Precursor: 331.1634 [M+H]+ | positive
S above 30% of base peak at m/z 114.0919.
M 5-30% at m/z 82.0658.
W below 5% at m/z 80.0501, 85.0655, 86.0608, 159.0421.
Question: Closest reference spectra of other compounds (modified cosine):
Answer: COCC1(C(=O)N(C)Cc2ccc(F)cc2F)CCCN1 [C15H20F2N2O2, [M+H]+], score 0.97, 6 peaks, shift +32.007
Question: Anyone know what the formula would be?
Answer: C16H21F3N2O2
Question: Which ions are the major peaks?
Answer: 114.0919 C6H12NO+; 85.0655 C5H9O+; 82.0658 C5H8N+
Question: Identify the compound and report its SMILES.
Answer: COCC1(C(=O)N(C)Cc2ccccc2C(F)(F)F)CCCN1
Question: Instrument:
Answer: Bruker timsTOF Pro 2
Question: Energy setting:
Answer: 40 eV
Question: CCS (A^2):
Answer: 170.6
